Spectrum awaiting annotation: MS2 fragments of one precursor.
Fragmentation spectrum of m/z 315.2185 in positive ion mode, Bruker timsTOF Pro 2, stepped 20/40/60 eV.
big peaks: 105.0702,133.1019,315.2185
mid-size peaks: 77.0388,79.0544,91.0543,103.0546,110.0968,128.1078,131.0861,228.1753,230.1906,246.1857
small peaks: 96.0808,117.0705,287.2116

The [M+H]+ assignment implies a neutral mass of 315.2185 - 1.0073 = 314.2112 Da.
13 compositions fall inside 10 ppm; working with C18H26N4O (+1.8 ppm; RDBE 8).
Fragment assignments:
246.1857 C16H24NO+, loss of C2H3N3
230.1906 C16H24N+, loss of C2H3N3O
228.1753 C16H22N+, loss of C2H5N3O
133.1019 C10H13+, loss of C8H14N4O
110.0968 C7H12N+, loss of C11H15N3O
105.0702 C8H9+, loss of C10H18N4O
103.0546 C8H7+, loss of C10H20N4O
91.0543 C7H7+, loss of C11H20N4O; benzyl/tropylium
79.0544 C6H7+, loss of C12H20N4O
Which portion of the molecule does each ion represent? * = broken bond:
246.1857 *CC1(O)CCCN(CCc2ccccc2CC)C1
230.1906 *CC1(*)CCCN(CCc2ccccc2CC)C1
228.1753 *CC1(*)CCCN(CCc2ccccc2CC)C1
133.1019 *CCc1ccccc1CC
What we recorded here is 1-[2-(2-ethylphenyl)ethyl]-3-[(1H-1,2,3-triazol-1-yl)methyl]piperidin-3-ol, with formula C18H26N4O and SMILES CCc1ccccc1CCN1CCCC(O)(Cn2ccnn2)C1.
